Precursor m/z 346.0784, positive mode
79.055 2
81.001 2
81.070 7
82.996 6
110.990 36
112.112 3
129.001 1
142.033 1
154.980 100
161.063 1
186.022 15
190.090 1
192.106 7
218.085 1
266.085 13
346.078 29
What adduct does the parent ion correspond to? [M+H]+. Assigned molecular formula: C14H19NO5S2. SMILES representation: CN(C(=O)c1ccc(C(=O)O)s1)C1CCCCC1S(C)(=O)=O. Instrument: Bruker timsTOF Pro 2. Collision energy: 20/40/60 eV combined. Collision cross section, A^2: 174.1.
